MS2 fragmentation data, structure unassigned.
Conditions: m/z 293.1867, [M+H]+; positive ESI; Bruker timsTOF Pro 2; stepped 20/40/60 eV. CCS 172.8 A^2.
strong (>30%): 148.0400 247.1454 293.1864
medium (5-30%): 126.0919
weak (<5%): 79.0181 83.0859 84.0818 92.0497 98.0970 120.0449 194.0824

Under [M+H]+, neutral M equals 293.1867 - 1.0073 = 292.1794 Da.
Tolerance 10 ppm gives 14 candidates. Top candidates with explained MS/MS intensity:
C9H24N8OS +0.2 ppm, 76%
C16H24N2O3 +2.5 ppm, 98%
C11H25ClN6O +5.4 ppm, 93%
C10H25N6O2P +6.0 ppm, 74%
C16H24N2O3 is favoured by the fragmentation data (+2.5 ppm; RDBE 6).
MS2 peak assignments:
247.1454 C14H19N2O2+, loss of ethanol (C2H6O)
194.0824 C10H12NO3+, loss of C6H13N
148.0400 C8H6NO2+, loss of C8H19NO
126.0919 C7H12NO+, loss of C9H13NO2
98.0970 C6H12N+, loss of C10H13NO3
84.0818 C5H10N+, loss of C11H15NO3; tetrahydropyridinium (piperidine type)
83.0859 C6H11+, loss of C10H14N2O3
Note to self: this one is CCOC(=O)c1[nH]c(C)c(C(=O)N2CCCC(C)C2)c1C, C16H24N2O3.
